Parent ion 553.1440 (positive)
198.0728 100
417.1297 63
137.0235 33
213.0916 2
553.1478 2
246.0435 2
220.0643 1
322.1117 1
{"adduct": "[M+H]+", "formula": "C28H23ClF2N4O4", "rdbe": "18", "class": "Benzene and substituted derivatives / Anilides", "groups": "amide; phenol; benzene ring; pyrimidine; aryl chloride", "smiles": "c1cc(CNC(=O)C(F)F)ccc1CN(C(=O)c1ccc(O)cc1O)c1ccc(-c2nc(Cl)ncc2C)cc1", "instrument": "Orbitrap ID-X", "collision_energy": "20% (normalized)"}
